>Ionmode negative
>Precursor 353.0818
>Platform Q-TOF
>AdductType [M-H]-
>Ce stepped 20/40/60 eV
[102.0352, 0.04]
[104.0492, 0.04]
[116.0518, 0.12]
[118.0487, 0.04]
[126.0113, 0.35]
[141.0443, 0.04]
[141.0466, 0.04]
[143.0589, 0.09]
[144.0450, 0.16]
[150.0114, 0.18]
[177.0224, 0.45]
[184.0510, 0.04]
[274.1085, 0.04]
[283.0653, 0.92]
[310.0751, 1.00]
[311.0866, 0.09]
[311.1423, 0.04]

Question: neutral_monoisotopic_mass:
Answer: 354.0884
Question: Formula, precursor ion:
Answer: C18H14ClN4O2-
Question: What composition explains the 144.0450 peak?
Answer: C9H6NO-
Question: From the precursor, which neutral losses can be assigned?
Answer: CHNO (isocyanic acid) to 310.0751
Question: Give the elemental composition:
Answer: C18H15ClN4O2
Question: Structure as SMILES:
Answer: NC(=O)C(NC(=O)c1cnn(-c2ccccc2Cl)c1)c1ccccc1
